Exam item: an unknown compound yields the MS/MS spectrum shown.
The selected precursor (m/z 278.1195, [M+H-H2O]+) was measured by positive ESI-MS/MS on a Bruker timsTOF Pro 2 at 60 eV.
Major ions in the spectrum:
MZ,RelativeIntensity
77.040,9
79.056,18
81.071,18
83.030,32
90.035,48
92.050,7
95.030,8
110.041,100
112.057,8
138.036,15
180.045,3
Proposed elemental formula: C15H18FNO4. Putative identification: (1-hydroxycyclopentyl)methyl 3-acetamido-4-fluorobenzoate. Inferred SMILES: CC(=O)Nc1cc(C(=O)OCC2(O)CCCC2)ccc1F.
